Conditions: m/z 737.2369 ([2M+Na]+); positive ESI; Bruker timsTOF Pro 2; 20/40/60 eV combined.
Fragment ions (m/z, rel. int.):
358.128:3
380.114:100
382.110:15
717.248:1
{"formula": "C19H20ClN3O2", "precursor_ion": "C38H40Cl2N6NaO4+"}
